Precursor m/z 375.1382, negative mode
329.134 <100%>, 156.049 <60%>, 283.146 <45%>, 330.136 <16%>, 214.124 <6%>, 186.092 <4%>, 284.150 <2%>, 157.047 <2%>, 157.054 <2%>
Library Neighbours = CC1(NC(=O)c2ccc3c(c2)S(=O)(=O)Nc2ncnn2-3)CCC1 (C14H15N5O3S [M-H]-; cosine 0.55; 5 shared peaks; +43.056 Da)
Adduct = [M+HCOO]-
Neutral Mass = 330.1402
Candidate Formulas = C18H22N2O2S (-0.6 ppm), C12H25Cl2FN4O (+3.2 ppm), C12H28Cl2N4S (-3.6 ppm), C23H19FO (-6.0 ppm), C10H18F4N6O2 (-8.3 ppm); 59 CHNOPSFCl formulas within 10 ppm
Formula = C18H22N2O2S
Fragments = 329.134 C18H21N2O2S-; 283.146 C17H19N2O2-; 156.049 C7H10NOS-
Smiles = C1CC1CNC(=O)C1CSCN1C(=O)C1CC1c1ccccc1
Instrument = Bruker timsTOF Pro 2
Collision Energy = 20 eV
Ccs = 185.6
